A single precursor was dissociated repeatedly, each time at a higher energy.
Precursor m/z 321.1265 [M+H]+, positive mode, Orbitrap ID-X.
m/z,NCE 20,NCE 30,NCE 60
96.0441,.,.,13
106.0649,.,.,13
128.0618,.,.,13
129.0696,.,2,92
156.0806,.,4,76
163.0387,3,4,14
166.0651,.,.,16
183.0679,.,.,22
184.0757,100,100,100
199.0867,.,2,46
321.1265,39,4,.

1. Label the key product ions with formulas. 199.0867 C12H11N2O+; 184.0757 C12H10NO+; 183.0679 C12H9NO+; 166.0651 C12H8N+; 156.0806 C11H10N+; 106.0649 C7H8N+; 96.0441 C5H6NO+
2. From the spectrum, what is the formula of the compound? C16H20N2O3S
3. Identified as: N-METHYL-N-[(2-PHENOXYPYRIDIN-3-YL)METHYL]PROPANE-1-SULFONAMIDE
4. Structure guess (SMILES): CCCS(=O)(=O)N(C)Cc1cccnc1Oc1ccccc1
